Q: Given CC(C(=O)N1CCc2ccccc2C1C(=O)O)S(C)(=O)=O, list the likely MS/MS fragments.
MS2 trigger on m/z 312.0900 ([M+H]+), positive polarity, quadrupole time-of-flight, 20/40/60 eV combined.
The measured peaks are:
 m/z (Th)     Abund       Ion
=============================
  132.081      1.00   C9H10N+
  266.085      0.90 C13H16NO3S+
  117.058      0.08    C8H7N+
  105.071      0.07     C8H9+
  159.105      0.05  C11H13N+
  115.054      0.03     C9H7+
  117.070      0.02     C9H9+
  130.065      0.02    C9H8N+
Collision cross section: 165.5
